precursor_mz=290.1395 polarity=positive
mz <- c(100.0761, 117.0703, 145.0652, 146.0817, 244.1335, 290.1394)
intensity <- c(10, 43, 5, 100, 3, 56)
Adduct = [M+H]+
Candidate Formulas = C17H15N5 (-1.8 ppm), C8H21ClFN5O3 (+1.8 ppm), C16H19NO4 (+2.8 ppm), C14H24FNS2 (-4.1 ppm), C11H17F2N5O2 (-9.7 ppm); 23 CHNOPSFCl formulas within 10 ppm
Formula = C16H19NO4
Fragments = 244.1335 C15H18NO2+, 146.0817 C6H12NO3+, 145.0652 C10H9O+, 117.0703 C9H9+, 100.0761 C5H10NO+
Smiles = COC1(C(=O)O)CCN(C(=O)C2Cc3ccccc3C2)C1
Instrument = Bruker timsTOF Pro 2
Collision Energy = 20 eV
Ccs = 167.0
